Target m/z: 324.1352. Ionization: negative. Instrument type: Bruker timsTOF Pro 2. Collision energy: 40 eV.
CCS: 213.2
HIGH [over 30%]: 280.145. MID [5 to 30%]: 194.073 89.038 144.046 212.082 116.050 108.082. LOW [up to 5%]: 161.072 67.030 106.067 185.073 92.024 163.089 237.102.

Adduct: [M-H]-
Candidate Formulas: C18H19N3O3 (-0.5 ppm), C18H22ClF2N (+4.9 ppm), C11H24FN5OS2 (+5.7 ppm); 38 CHNOPSFCl formulas within 10 ppm
Formula: C18H19N3O3
Precursor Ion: C18H18N3O3-
Fragments: 280.145 C17H18N3O-, 212.082 C12H10N3O-, 194.073 C12H8N3-, 161.072 C9H9N2O-, 144.046 C9H6NO-, 116.050 C8H6N-, 89.038 C7H5-, 67.030 C3H3N2-
Smiles: O=C(O)c1ccc2c(c1)CN(C(=O)c1ccnn1C1CCCC1)C2
